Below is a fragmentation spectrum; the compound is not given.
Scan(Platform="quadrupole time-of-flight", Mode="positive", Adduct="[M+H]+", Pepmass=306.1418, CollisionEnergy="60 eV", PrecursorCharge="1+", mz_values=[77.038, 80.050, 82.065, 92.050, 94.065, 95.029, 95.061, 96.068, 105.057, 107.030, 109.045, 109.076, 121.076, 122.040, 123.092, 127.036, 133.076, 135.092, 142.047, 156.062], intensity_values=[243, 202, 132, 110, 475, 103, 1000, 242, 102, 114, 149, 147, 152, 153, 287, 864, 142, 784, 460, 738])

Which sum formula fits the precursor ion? C16H18F2N3O+. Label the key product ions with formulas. 156.062 C8H8F2N+; 142.047 C7H6F2N+; 135.092 C8H11N2+; 127.036 C7H5F2+; 123.092 C7H11N2+; 95.061 C5H7N2+; 94.065 C6H8N+; 77.038 C6H5+. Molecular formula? C16H17F2N3O. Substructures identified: amide; benzene ring; imidazole. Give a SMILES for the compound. Cc1ncc2n1CC(C(=O)Nc1cccc(C(F)F)c1)CC2.
